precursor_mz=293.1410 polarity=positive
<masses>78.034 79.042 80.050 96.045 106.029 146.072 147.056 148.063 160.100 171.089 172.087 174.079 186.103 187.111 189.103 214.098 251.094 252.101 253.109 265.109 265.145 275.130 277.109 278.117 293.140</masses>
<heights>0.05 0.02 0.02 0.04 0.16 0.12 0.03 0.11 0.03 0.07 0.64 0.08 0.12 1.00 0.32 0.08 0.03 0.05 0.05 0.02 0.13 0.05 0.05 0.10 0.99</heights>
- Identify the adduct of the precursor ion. [M+H]+
- MolecularFormula: C17H16N4O
- In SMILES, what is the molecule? Cn1c(C2CC2)nc2cc(NC(=O)c3ccncc3)ccc21
- Instrument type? Bruker timsTOF Pro 2
- Collision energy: 40 eV
